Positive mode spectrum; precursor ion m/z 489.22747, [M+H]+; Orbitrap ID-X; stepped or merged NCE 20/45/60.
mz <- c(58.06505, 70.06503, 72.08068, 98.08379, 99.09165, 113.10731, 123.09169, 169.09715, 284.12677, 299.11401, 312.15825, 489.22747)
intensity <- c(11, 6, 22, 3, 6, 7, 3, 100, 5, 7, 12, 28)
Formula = C23H32N6O4S
Fragments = 113.10731 C6H13N2+; 99.09165 C5H11N2+; 98.08379 C5H10N2+; 72.08068 C4H10N+; 70.06503 C4H8N+; 58.06505 C3H8N+
Rdbe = 11
Smiles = N1(CC)CCN(S(=O)(=O)c2ccc(OCC)c(-c3nc(=O)c4c(C)nc(CCC)n4[nH]3)c2)CC1
